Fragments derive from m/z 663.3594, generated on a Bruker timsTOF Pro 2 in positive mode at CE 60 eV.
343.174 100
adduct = [2M+Na]+
formula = C16H24N4O3
precursor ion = C32H48N8NaO6+
fragments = 343.174 C16H24N4NaO3+
rdbe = 7
